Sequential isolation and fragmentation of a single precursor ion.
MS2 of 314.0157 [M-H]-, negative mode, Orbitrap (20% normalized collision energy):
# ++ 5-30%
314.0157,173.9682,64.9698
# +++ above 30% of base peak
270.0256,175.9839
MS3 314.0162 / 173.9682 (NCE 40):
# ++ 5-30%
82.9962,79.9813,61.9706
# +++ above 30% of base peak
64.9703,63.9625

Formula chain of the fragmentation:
C12H12NO5S2-, minus C7H8O3 gives C5H4NO2S2-
FORMULA: C12H13NO5S2
SMILES: Cc1oc(C)c(S(=O)(=O)NCc2ccsc2)c1C(=O)O
